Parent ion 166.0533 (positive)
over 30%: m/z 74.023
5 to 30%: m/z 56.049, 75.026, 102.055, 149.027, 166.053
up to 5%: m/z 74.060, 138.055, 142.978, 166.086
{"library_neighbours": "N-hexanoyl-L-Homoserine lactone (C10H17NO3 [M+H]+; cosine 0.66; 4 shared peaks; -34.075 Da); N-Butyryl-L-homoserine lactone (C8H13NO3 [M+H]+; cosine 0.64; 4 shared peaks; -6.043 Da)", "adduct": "[M+H]+", "neutral_mass": "165.0460", "candidate_formulas": "C5H11NO3S (+0.4 ppm)", "formula": "C5H11NO3S", "precursor_ion": "C5H12NO3S+", "fragments": "75.026 C3H7S+, 74.023 C2H4NO2+, 56.049 C3H6N+", "rdbe": "1", "class": "Carboxylic acids and derivatives / Amino acids, peptides, and analogues", "np_class": "Amino acids and Peptides > Small peptides", "groups": "carboxylic acid, primary amine", "smiles": "C[S+]([O-])CCC(N)C(=O)O", "instrument": "Orbitrap ID-X", "collision_energy": "NCE 15"}
